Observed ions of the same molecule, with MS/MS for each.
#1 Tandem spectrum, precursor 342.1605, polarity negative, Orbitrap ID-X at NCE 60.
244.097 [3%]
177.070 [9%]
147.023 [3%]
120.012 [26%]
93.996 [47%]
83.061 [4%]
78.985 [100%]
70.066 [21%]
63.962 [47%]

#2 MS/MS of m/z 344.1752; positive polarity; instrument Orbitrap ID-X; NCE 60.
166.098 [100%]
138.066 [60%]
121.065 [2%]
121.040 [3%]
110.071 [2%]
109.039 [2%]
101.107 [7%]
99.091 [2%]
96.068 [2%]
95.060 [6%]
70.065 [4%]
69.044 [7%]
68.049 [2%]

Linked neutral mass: 343.1678 from 342.1605 as [M-H]-; 343.1679 from 344.1752 as [M+H]+
- Molecular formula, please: C14H25N5O3S
- For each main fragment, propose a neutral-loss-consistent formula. from the [M+H]+ precursor, 166.098 C8H12N3O+, 138.066 C6H8N3O+, 101.107 C5H13N2+, 95.060 C5H7N2+, 69.044 C3H5N2+
- SMILES: CCn1nc(C)c(NC(=O)N2CCCN(S(C)(=O)=O)CC2)c1C
